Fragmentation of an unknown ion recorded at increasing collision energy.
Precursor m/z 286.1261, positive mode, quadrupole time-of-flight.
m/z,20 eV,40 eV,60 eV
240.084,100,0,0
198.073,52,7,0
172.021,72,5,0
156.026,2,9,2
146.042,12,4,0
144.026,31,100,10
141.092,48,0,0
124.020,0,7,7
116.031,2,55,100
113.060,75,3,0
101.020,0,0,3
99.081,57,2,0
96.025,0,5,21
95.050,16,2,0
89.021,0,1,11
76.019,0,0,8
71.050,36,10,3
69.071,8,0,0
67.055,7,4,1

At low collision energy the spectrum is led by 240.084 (C12H12F2NO2+); at high energy, 116.031 (C5H4F2N+) takes over.
ADDUCT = [M+H]+
FRAGMENTS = 240.084 C12H12F2NO2+, 198.073 C10H10F2NO+, 172.021 C7H4F2NO2+, 146.042 C6H6F2NO+, 144.026 C6H4F2NO+, 141.092 C8H13O2+, 116.031 C5H4F2N+, 113.060 C6H9O2+
FORMULA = C14H17F2NO3
SMILES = CCOC1CC(CC(=O)Nc2c(O)cc(F)cc2F)C1
